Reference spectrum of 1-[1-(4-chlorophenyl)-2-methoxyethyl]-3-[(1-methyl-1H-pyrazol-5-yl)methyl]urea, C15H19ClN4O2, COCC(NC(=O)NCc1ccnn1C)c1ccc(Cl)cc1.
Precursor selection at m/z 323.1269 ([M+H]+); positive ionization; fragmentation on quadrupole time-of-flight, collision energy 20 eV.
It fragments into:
short: 291.1018 [C14H16ClN4O+]; 186.0688 [C9H13ClNO+]. medium: 323.1276 [C15H20ClN4O2+]; 155.0936 [C6H11N4O+]; 138.0672; 95.0611 [C5H7N2+]; 83.0614 [C4H7N2+]. tall: 169.0421 [C9H10ClO+].
